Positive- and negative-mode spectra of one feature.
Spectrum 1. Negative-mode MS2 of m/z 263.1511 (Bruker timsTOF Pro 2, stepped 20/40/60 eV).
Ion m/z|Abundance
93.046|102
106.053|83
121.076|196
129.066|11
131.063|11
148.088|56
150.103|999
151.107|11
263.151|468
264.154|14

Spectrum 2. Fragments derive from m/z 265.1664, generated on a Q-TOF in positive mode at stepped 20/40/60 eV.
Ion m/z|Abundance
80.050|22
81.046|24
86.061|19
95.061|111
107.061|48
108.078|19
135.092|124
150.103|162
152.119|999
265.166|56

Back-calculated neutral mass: 264.1584 from 263.1511 as [M-H]-; 264.1591 from 265.1664 as [M+H]+.
Formula: C13H20N4O2
Fragments: from the [M+H]+ precursor, 152.119 C8H14N3+; 150.103 C8H12N3+; 135.092 C8H11N2+; 107.061 C6H7N2+; 95.061 C5H7N2+
Smiles: CC(=O)NC(C)C(=O)N1CCC(c2c[nH]cn2)CC1
Name: N-{1-[4-(1H-imidazol-4-yl)piperidin-1-yl]-1-oxopropan-2-yl}acetamide
